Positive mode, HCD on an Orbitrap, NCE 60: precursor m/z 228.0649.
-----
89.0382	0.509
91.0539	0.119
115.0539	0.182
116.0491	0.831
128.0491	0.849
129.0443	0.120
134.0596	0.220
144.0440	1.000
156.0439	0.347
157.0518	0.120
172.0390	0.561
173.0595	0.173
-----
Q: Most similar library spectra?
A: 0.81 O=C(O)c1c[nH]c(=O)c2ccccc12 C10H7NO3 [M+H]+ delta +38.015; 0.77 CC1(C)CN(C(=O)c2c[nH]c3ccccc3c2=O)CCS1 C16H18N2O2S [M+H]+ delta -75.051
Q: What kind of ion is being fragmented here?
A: [M+H-H2O]+
Q: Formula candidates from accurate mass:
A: C11H13F2NOS (-1.6 ppm), C7H12N5O3P (+1.7 ppm), C13H11NO4 (-2.5 ppm), C8H11F4NO3 (+2.8 ppm), C14H12FNS (+3.0 ppm); 7 CHNOPSFCl formulas within 5 ppm
Q: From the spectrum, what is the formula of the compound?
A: C13H11NO4
Q: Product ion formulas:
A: 172.0390 C10H6NO2+; 156.0439 C10H6NO+; 144.0440 C9H6NO+; 128.0491 C9H6N+; 89.0382 C7H5+
Q: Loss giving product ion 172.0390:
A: C3H4O
Q: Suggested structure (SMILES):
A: c1(C(=O)O)c[nH]cc1-c1ccc2c(c1)OCCO2
